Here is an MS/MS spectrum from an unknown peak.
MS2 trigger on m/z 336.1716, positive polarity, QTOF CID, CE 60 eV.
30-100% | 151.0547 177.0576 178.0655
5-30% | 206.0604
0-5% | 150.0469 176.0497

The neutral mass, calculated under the [M+H]+ assumption, is 336.1716 - 1.0073 = 335.1643 Da.
Exam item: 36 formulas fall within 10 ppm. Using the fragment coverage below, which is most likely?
C11H23FN7O2P +2.5 ppm, 86%
C20H21N3O2 +2.8 ppm, 100%
C10H19F2N9O2 +4.0 ppm, 85%
C25H21N -9.2 ppm, 95%
Evidence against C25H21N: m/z 206.0604 is matched only by C14H8NO+ from C20H21N3O2.
Fragment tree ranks C20H21N3O2 first (+2.8 ppm, RDBE 12).
Product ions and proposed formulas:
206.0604 C14H8NO+, loss of C6H14N2O
178.0655 C13H8N+, loss of C7H14N2O2
177.0576 C13H7N+, loss of C7H15N2O2
176.0497 C13H6N+, loss of C7H16N2O2
151.0547 C12H7+, loss of C8H15N3O2
The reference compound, CNC(=O)C(C)(C)CNC(=O)c1ccccc1-c1ccccc1C#N, has the formula C20H21N3O2.
